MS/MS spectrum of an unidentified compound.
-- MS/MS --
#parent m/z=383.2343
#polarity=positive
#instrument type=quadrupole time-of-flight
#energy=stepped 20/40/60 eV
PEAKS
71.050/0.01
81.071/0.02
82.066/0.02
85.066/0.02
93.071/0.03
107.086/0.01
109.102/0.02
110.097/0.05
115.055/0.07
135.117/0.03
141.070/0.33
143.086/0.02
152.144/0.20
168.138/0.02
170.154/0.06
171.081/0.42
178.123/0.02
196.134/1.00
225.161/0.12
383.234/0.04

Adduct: [M+H]+
Formula: C23H30N2O3
Smiles: COc1ccc2ccccc2c1CNC(=O)N1CCC(C2CCCCO2)CC1
